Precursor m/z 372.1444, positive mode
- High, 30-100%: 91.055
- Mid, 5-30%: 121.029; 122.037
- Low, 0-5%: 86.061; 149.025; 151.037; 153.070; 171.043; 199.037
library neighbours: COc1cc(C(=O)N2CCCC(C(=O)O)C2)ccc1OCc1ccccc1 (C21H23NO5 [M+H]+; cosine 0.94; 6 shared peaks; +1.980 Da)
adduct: [M+H]+
candidate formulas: C20H21NO6 (+0.6 ppm), C17H22FNO7 (-2.4 ppm), C10H19F6N5O3 (-5.6 ppm); 80 CHNOPSFCl formulas within 10 ppm
formula: C20H21NO6
smiles: COc1cc(C(=O)N2CCOC(C(=O)O)C2)ccc1OCc1ccccc1
instrument: Bruker timsTOF Pro 2
collision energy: 60 eV
ccs: 190.9
